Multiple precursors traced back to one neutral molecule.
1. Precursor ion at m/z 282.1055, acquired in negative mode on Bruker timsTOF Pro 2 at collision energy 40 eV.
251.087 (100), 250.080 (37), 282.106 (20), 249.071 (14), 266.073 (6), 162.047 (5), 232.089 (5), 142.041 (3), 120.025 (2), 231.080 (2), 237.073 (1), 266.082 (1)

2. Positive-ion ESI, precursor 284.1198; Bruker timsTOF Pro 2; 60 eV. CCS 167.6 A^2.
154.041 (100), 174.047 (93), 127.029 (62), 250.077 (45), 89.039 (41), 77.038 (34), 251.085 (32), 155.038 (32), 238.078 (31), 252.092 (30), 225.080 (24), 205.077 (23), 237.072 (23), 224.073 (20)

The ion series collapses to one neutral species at 283.1128 from 282.1055 as [M-H]-, 283.1125 from 284.1198 as [M+H]+.
{"formula": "C16H14FN3O", "fragments": "from the [M+H]+ precursor, 251.085 C15H10FN3+; 250.077 C15H9FN3+; 127.029 C8H3N2+; 89.039 C7H5+; 77.038 C6H5+", "smiles": "COCc1cccc(Nc2ncnc3c(F)cccc23)c1"}
